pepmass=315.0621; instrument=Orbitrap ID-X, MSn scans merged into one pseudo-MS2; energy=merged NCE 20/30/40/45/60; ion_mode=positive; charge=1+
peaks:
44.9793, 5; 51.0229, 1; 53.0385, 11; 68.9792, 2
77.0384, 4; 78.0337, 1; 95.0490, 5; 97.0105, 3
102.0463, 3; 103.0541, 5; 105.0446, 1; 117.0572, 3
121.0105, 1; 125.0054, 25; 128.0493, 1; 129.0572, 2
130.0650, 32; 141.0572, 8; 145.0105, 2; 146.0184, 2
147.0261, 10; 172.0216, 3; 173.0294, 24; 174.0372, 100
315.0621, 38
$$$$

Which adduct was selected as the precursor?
[M+H]+
Give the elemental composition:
C16H14N2OS2
Deduced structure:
Cc1csc(C(=O)NCc2cccnc2-c2cccs2)c1
